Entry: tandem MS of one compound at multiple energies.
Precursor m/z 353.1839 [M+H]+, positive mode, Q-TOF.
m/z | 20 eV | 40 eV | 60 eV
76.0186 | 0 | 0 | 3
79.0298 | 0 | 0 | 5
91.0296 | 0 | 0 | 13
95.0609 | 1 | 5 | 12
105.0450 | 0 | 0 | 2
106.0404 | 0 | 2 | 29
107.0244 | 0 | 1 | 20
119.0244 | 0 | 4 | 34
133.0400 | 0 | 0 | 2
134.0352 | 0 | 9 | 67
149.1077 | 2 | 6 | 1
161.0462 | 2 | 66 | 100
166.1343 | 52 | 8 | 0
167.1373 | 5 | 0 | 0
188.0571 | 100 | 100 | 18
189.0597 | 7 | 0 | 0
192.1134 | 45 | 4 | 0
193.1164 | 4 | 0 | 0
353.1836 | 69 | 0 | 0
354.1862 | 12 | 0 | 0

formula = C17H20N8O
smiles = Cn1cc(CC2CCN(C(=O)Nc3ccc(-n4nccn4)nc3)C2)cn1
